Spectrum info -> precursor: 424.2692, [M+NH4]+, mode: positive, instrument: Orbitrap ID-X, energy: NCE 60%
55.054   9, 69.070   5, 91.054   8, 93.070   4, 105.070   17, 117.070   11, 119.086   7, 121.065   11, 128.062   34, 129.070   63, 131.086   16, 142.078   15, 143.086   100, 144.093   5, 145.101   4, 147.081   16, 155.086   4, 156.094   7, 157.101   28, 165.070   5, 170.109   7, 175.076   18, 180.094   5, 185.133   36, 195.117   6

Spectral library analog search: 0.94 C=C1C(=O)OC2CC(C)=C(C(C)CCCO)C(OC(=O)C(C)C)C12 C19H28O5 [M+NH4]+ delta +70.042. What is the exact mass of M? 406.2355. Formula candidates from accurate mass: C21H36F2O3S (+0.1 ppm), C23H34O6 (-0.4 ppm), C16H34N6O4S (-2.1 ppm), C24H35FO2S (+2.9 ppm); 27 CHNOPSFCl formulas within 5 ppm. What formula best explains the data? C23H34O6. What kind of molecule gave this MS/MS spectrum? Prenol lipids / Terpene lactones. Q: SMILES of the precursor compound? C=C1C(=O)OC2CC(C)=C(C(C)CCCOC(C)=O)C(OC(=O)CC(C)CC)C12.
